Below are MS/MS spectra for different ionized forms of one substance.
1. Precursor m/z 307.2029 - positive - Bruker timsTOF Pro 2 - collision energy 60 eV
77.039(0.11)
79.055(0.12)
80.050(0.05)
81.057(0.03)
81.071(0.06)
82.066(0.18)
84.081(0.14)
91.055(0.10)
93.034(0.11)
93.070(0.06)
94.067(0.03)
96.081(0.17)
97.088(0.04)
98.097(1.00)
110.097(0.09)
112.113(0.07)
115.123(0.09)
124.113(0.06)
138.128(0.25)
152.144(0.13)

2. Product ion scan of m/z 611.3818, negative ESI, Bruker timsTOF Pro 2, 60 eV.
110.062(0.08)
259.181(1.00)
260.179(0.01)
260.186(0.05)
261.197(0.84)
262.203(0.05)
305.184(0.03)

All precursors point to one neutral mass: 306.1956 from 307.2029 as [M+H]+, 306.1945 from 611.3818 as [2M-H]-.
Which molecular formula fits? C17H26N2O3. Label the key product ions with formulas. from the [2M-H]- precursor, 261.197 C16H25N2O-; 259.181 C16H23N2O-; 110.062 C6H8NO-. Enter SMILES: O=C(O)C1(C(=O)NCC2CCCN(CC3CC3)C2)CC=CC1.
